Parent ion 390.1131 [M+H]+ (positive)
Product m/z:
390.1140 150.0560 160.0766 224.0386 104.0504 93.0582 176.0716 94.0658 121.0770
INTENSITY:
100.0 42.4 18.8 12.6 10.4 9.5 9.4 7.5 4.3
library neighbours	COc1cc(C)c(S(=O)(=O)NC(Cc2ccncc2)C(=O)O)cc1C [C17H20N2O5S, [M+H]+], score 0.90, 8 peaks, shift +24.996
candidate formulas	C18H19N3O5S (+3.3 ppm), C21H16ClN5O (+3.8 ppm), C20H20ClNO5 (+7.3 ppm), C11H21F5NO6P (+8.1 ppm); 143 CHNOPSFCl formulas within 10 ppm
formula	C18H19N3O5S
name	2-[4-(2-oxopyrrolidin-1-yl)benzenesulfonamido]-3-(pyridin-4-yl)propanoic acid
smiles	O=C(O)C(Cc1ccncc1)NS(=O)(=O)c1ccc(N2CCCC2=O)cc1
instrument	Bruker timsTOF Pro 2
collision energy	20/40/60 eV combined
ccs	182.5
